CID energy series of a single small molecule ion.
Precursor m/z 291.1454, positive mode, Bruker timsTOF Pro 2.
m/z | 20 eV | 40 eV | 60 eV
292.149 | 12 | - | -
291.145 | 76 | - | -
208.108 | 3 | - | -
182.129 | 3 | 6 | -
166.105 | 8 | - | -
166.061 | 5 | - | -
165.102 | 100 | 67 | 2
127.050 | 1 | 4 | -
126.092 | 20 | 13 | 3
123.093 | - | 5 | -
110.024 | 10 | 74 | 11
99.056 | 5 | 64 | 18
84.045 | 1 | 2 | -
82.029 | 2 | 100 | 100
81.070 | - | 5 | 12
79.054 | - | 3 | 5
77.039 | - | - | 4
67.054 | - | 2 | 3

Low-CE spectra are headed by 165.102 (C9H13N2O+); high-CE spectra are headed by 82.029 (C4H4NO+).
adduct	[M+H]+
fragments	165.102 C9H13N2O+; 126.092 C7H12NO+; 110.024 C5H4NO2+; 99.056 C4H7N2O+; 82.029 C4H4NO+; 81.070 C6H9+
formula	C14H18N4O3
smiles	Cc1nnc(CC2CCC(NC(=O)c3conc3C)C2)o1
